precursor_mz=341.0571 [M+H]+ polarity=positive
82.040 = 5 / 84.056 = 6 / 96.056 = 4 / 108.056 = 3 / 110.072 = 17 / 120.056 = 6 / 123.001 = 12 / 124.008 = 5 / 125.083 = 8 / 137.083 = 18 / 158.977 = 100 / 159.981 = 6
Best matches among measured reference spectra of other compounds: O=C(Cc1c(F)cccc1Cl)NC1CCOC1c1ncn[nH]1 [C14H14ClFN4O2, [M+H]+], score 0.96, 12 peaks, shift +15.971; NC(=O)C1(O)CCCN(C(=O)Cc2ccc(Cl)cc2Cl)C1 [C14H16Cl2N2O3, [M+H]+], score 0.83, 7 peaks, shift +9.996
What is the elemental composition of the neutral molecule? C14H14Cl2N4O2
What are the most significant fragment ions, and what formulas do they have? 158.977 C7H5Cl2+; 137.083 C6H9N4+; 125.083 C5H9N4+; 123.001 C7H4Cl+; 110.072 C5H8N3+
Unsaturation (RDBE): 9
Structure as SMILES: O=C(Cc1cc(Cl)ccc1Cl)NC1CCOC1c1ncn[nH]1
Instrument: Bruker timsTOF Pro 2
Energy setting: 60 eV
Collision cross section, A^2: 169.1
